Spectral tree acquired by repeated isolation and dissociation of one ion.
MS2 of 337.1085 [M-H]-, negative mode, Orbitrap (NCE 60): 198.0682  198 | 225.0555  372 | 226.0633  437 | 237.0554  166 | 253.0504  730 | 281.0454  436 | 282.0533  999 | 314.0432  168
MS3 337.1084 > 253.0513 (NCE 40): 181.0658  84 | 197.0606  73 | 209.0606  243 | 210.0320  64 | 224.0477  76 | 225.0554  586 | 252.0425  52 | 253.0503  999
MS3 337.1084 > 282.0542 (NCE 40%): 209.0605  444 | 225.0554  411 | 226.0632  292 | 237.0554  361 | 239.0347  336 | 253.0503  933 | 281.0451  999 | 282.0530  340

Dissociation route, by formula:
C20H17O5- -(C5H8O)-> C15H9O4-
C20H17O5- -(C4H7)-> C16H10O5-
formula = C20H18O5
class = Phenylpropanoids and polyketides > Isoflavonoids
np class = Shikimates and Phenylpropanoids > Isoflavonoids
smiles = CC(C)=CCc1c(O)cc(O)c2c(=O)c(-c3ccc(O)cc3)coc12
name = Lupiwighteone
main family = Fabaceae
